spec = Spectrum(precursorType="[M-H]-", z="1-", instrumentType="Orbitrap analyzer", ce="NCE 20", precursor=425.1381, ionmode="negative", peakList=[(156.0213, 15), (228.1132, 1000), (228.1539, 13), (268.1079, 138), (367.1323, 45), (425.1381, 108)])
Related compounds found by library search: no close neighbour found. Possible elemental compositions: C18H21F3N6OS (+1.0 ppm), C22H23ClN4O3 (-1.2 ppm), C17H20F2N6O5 (-2.2 ppm), C17H31ClF4OS2 (+3.0 ppm), C15H19F5N6O3 (+3.5 ppm); 107 CHNOPSFCl formulas within 5 ppm. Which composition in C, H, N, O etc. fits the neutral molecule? C22H23ClN4O3. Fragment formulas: 367.1323 C20H20ClN4O-, 268.1079 C15H14N3O2-, 228.1132 C13H14N3O-. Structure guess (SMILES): COc1ccc(NC(=O)Cn2c(Nc3cc(C)cc(C)c3)nc(C)cc2=O)cc1Cl.
